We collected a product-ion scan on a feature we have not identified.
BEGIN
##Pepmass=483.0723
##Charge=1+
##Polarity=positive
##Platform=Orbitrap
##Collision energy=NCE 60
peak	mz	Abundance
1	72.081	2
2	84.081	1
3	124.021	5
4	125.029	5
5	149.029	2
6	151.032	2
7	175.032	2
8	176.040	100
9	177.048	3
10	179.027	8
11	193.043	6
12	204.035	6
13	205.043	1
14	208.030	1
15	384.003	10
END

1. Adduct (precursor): [M+H]+
2. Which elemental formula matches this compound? C20H20ClFN4O3S2
3. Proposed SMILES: C1CCCN1C(=O)Cn1cc(S(=O)(=O)Nc2cc(F)ccc2Cl)cc1-c1nc(C)cs1
